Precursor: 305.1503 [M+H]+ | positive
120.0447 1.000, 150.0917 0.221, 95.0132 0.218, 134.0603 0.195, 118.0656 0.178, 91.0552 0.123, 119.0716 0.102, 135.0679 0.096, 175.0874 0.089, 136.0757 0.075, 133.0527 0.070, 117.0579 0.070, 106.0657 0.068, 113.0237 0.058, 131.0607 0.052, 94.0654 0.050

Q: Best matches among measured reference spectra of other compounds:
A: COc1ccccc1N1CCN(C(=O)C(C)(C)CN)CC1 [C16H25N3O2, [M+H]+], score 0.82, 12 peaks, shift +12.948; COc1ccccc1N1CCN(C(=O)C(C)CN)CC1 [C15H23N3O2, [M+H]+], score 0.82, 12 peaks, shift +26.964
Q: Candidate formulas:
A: C8H22ClFN6O3 (+1.4 ppm), C16H20N2O4 (+2.4 ppm), C10H22F2N2O6 (-5.2 ppm), C9H17FN8O3 (+7.4 ppm), C13H24N2O4S (-8.7 ppm); 29 CHNOPSFCl formulas within 10 ppm
Q: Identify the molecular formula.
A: C16H20N2O4
Q: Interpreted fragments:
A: 150.0917 C9H12NO+; 120.0447 C7H6NO+; 95.0132 C5H3O2+
Q: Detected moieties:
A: carboxylic acid, amide, methoxy, aniline nitrogen, benzene ring, piperazine
Q: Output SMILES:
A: COc1ccccc1N1CCN(C(=O)C2(C(=O)O)CC2)CC1
Q: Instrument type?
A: Bruker timsTOF Pro 2
Q: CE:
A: 60 eV
Q: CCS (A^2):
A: 169.1
